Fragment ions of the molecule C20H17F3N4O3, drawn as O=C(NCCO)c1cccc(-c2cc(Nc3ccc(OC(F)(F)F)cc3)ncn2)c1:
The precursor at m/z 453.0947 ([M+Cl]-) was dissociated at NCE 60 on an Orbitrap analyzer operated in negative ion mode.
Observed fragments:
high at m/z 84.9902 [CF3O-].
mid at m/z 41.9981 [CNO-]	261.0897	262.0976 [C16H12N3O-]	301.1070	317.1030	318.1103	330.0844	331.1182 [C17H14F3N4-]	348.1211	417.1167 [C20H16F3N4O3-].
low at m/z 244.0867.
